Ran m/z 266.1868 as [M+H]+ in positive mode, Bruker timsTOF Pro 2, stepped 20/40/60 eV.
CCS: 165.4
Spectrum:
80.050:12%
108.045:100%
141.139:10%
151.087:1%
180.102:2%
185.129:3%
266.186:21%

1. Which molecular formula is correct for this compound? C14H23N3O2
2. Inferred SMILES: CCC(O)CN1CCN(C(=O)c2cccn2C)CC1
